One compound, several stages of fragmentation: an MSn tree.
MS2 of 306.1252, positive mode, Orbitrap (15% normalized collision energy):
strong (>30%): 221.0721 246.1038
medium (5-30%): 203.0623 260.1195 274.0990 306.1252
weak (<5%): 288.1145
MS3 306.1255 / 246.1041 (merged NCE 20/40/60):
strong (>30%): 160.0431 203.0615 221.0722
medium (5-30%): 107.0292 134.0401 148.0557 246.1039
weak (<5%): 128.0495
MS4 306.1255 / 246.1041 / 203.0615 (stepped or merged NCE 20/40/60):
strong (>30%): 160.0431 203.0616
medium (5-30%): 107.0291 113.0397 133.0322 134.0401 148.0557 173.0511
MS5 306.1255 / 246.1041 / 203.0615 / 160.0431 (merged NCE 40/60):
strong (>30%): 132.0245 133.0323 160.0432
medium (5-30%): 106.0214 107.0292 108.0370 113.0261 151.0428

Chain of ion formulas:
C15H17FN3O3+, minus C2H4O2 gives C13H13FN3O+, minus C2H5N gives C11H8FN2O+, minus C2H3O gives C9H5FN2+
Adduct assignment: [M+H]+. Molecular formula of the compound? C15H16FN3O3. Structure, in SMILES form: COC(=O)C(C)NC(=O)c1cc(C)n(-c2cccc(F)c2)n1.
